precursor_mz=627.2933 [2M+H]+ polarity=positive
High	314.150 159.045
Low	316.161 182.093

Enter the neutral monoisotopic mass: 313.1426. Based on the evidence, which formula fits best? C17H19N3O3. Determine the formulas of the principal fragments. 314.150 C17H20N3O3+, 182.093 C8H12N3O2+, 159.045 C10H7O2+. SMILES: C12CCN(C(=O)c3c(C)oc4ccccc34)CC1NC(=O)N2C. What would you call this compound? (3aR,7aS)-1-methyl-5-(2-methyl-1-benzofuran-3-carbonyl)-octahydro-1H-imidazo[4,5-c]pyridin-2-one. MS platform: Bruker timsTOF Pro 2. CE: 40 eV. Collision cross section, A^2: 243.3.
